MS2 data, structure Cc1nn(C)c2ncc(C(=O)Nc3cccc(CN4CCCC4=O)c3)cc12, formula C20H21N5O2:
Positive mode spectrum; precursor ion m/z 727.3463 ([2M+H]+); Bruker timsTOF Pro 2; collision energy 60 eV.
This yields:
98.061 (8%) "C5H8NO+"; 132.046 (41%) "C8H6NO+"; 148.087 (2%) "C8H10N3+"; 279.124 (100%) "C16H15N4O+"; 346.167 (18%) "C20H20N5O+"
CCS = 267.8
